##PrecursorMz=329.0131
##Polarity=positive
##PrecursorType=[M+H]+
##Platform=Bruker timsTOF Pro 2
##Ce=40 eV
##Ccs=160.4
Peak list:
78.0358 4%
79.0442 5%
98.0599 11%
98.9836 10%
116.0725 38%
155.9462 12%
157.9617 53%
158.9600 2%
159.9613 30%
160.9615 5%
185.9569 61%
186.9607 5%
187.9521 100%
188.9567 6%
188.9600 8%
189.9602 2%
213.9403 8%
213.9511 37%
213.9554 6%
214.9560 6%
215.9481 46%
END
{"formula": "C12H13BrN2O4", "smiles": "O=C(O)C1CCN(C(=O)Cn2cc(Br)ccc2=O)C1"}
